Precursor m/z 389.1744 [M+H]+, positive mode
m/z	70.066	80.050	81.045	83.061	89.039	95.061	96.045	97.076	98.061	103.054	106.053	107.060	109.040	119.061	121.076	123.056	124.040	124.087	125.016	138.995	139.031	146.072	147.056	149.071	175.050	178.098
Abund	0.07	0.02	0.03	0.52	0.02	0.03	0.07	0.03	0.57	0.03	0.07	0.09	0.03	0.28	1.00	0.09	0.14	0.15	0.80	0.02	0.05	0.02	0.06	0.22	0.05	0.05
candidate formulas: C20H25ClN4O2 (+1.3 ppm), C19H25N4O3P (+1.8 ppm), C20H24F4O3 (+2.5 ppm), C19H33O2PS2 (+3.0 ppm); 106 CHNOPSFCl formulas within 10 ppm
formula: C20H25ClN4O2
diagnostic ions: 125.016 = chlorobenzyl; 70.066 = pyrrolinium (proline/pyrrolidine immonium)
groups: amide, lactam, benzene ring, imidazole, aryl chloride
smiles: CN1C(=O)CC(C(=O)NCC(C)(C)c2cccc(Cl)c2)C1c1nccn1C
instrument: Bruker timsTOF Pro 2
collision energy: 60 eV
ccs: 188.8
